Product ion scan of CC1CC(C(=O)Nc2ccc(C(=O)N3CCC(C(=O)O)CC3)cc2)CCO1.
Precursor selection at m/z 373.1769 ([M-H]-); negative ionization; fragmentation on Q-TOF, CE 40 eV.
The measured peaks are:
ProductMz | 92.050 | 128.069 | 203.118 | 218.121 | 309.160 | 327.177 | 329.189 | 373.176
intensity | 306 | 452 | 464 | 1000 | 141 | 174 | 498 | 146
